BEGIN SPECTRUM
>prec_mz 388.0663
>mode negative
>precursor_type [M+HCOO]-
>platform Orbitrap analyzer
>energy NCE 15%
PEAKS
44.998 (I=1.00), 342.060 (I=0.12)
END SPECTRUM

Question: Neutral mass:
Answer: 343.0684
Question: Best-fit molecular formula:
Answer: C17H18BrN3
Question: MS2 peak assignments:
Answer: 342.060 C17H17BrN3-
Question: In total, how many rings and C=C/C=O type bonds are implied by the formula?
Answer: 10
Question: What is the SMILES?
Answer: c1cc(Br)ccc1NCc1nc2ccccc2n1CCC
